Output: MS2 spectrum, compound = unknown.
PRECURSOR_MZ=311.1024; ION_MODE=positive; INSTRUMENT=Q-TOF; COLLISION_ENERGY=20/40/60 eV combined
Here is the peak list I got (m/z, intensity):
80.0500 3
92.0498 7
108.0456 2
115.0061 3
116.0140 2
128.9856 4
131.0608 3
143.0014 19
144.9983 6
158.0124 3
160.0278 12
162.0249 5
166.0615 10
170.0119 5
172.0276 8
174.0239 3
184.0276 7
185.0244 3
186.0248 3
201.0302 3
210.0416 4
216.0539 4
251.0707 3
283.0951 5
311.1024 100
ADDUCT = [M+H]+
FORMULA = C12H15ClN6O2
SMILES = N1(c2nc(OC)ncc2Cl)CC(OC)C(c2c[nH]nn2)C1
